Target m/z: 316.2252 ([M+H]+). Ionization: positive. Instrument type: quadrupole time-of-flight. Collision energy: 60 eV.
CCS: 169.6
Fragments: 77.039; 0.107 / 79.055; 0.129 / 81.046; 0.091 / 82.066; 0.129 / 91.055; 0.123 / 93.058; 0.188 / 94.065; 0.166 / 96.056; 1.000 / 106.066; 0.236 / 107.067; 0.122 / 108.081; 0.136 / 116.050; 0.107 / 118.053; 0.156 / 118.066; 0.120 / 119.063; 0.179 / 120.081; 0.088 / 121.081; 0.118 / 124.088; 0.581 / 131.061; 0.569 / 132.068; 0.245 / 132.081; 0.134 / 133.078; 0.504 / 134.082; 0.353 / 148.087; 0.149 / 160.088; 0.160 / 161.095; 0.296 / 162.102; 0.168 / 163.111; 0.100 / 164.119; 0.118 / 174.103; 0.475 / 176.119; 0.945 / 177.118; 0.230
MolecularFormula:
C16H25N7
What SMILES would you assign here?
CCn1nnc(C)c1CN1CCCC1c1ccc(N(C)C)nn1
